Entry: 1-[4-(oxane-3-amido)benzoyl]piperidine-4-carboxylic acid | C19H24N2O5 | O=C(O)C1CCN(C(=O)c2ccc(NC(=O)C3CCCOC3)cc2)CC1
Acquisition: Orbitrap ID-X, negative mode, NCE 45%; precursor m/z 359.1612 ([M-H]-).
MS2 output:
| MZ | relative abundance | Ion |
| :-: | :-: | :-: |
| 92.050 | 22 | C6H6N- |
| 128.071 | 43 | C6H10NO2- |
| 203.119 | 8 | C12H15N2O- |
| 204.102 | 100 | C12H14NO2- |
| 211.088 | 10 | C13H11N2O- |
| 315.171 | 43 | C18H23N2O3- |
| 359.161 | 12 | C19H23N2O5- |
